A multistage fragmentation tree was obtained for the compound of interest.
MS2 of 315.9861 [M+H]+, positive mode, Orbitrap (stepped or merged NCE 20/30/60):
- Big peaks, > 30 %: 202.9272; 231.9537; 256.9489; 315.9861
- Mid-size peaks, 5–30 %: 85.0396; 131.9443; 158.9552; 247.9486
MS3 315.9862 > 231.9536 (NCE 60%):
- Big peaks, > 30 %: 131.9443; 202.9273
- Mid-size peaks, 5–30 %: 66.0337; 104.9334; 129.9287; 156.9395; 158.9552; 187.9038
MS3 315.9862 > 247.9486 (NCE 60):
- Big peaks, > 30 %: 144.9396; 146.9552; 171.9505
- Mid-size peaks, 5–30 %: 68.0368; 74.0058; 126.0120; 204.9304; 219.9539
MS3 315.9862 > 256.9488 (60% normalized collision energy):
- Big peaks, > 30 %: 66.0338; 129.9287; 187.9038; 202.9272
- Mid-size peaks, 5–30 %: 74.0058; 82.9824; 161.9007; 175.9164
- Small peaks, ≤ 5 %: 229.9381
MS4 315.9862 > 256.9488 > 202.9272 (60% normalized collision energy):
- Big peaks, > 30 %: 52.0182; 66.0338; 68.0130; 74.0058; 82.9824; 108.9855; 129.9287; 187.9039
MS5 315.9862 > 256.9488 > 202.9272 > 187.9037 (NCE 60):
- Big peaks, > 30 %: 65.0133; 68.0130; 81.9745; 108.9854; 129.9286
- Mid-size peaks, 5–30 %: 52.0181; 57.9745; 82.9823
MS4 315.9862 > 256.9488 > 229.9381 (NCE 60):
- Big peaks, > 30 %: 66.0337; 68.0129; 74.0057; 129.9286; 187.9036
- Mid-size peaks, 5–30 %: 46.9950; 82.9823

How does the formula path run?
C9H11BrN5OS+ -(C3H4N2O)-> C6H7BrN3S+
Question: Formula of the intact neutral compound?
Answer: C9H10BrN5OS
Question: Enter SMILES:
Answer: CSc1ncc(Br)c(NCc2nnc(C)o2)n1
